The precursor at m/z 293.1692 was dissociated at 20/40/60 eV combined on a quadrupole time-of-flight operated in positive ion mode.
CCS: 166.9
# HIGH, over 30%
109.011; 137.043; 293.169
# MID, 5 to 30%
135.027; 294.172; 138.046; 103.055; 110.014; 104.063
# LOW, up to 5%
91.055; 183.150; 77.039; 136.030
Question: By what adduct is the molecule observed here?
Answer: [M+H]+
Question: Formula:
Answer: C16H24N2OS
Question: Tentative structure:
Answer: NC(=O)CCC1CCCN(CCSc2ccccc2)C1
